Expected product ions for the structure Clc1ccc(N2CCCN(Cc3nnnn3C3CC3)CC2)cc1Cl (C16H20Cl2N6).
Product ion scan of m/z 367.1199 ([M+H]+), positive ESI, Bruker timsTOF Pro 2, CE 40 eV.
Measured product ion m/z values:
#m/z intensità
84.082 21
171.972 18
173.988 16
200.003 17
214.019 69
226.019 30
242.038 23
257.061 100
